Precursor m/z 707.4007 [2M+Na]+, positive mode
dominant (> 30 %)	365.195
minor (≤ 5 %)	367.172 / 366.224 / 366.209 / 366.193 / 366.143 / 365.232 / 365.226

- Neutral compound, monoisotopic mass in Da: 342.2056
- Proposed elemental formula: C19H26N4O2
- MS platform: Bruker timsTOF Pro 2
- Collision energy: 20 eV
- CCS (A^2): 281.6
